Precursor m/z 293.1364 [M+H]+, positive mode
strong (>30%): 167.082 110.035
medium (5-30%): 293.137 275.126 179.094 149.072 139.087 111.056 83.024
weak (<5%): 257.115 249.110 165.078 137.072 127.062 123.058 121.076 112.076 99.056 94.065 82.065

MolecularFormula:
C12H16N6O3
Candidate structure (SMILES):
Cn1cc(OC2COCC2NC(=O)c2cnn(C)n2)cn1
Instrument:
Bruker timsTOF Pro 2
Energy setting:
stepped 20/40/60 eV
Collision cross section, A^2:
168.4
